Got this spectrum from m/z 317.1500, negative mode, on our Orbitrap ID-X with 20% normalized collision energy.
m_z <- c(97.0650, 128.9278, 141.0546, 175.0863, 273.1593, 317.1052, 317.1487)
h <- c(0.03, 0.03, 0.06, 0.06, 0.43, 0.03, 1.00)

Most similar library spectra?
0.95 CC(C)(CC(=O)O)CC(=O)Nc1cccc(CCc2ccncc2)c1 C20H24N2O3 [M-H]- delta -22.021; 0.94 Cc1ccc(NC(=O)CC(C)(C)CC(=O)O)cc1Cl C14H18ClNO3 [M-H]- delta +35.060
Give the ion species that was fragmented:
[M-H]-
Monoisotopic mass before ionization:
318.1580
Which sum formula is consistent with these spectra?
C17H22N2O4
MS2 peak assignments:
273.1593 C16H21N2O2-, 175.0863 C10H11N2O-, 141.0546 C7H9O3-
Count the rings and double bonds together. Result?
8
Class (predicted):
Organoheterocyclic compounds / Indoles and derivatives
Which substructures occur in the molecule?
carboxylic acid, amide, benzene ring
Which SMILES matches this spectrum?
CC(=O)N1CCc2cc(NC(=O)CC(C)(C)CC(=O)O)ccc21
